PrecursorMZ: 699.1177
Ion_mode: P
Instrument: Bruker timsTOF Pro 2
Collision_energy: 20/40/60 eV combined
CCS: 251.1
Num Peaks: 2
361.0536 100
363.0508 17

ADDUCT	[2M+Na]+
NEUTRAL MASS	338.0634
FORMULA	C16H13ClF2N2O2
PRECURSOR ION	C32H26Cl2F4N4NaO4+
